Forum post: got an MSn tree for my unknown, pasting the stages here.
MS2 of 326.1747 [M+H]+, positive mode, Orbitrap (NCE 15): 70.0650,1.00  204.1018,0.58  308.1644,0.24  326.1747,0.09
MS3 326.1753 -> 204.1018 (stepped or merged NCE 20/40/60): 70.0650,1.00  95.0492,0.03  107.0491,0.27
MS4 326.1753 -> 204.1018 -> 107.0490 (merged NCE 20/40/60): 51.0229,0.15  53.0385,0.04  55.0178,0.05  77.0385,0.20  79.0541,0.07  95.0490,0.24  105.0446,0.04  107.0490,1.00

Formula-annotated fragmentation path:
C20H24NO3+ -(C8H10O)-> C12H14NO2+ -(C5H7NO)-> C7H7O+
FORMULA: C20H23NO3
SMILES: O=C(Cc1ccc(O)cc1)N1CCCC1CC(O)c1ccccc1
